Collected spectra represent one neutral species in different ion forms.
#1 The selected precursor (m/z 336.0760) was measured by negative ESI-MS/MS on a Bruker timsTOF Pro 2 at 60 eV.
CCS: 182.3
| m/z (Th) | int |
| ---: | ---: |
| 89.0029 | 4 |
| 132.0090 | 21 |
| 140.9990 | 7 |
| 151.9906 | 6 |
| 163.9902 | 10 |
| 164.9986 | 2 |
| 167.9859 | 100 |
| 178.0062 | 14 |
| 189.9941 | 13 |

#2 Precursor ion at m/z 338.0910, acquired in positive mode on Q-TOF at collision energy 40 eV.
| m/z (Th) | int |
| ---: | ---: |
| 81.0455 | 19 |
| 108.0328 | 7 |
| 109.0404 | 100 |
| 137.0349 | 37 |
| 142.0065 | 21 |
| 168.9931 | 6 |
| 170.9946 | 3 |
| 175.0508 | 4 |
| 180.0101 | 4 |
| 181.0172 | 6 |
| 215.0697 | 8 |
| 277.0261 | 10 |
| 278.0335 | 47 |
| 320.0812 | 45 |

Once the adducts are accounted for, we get 337.0833 from 336.0760 as [M-H]-, 337.0837 from 338.0910 as [M+H]+.
- Formula: C15H16ClN3O4
- Fragment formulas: from the [M+H]+ precursor, 320.0812 C15H15ClN3O3+; 278.0335 C12H9ClN3O3+; 142.0065 C6H5ClNO+; 137.0349 C6H5N2O2+; 109.0404 C5H5N2O+
- Structure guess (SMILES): CCCOc1ccc(NC(=O)c2cc(C(=O)O)nn2C)cc1Cl
- State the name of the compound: 5-[(3-chloro-4-propoxyphenyl)carbamoyl]-1-methyl-1H-pyrazole-3-carboxylic acid
